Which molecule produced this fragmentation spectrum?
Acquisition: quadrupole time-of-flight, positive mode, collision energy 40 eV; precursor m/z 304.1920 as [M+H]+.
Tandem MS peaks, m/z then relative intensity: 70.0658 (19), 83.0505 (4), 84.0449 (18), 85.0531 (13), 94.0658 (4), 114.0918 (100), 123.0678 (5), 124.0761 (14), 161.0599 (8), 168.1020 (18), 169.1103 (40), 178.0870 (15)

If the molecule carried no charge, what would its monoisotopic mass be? 303.1834. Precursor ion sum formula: C18H26NO3+. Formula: C18H25NO3. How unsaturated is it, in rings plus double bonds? 7. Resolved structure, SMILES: C1(Oc2ccc(C(C)C)cc2)CCN(C2CCOCC2)C1=O.
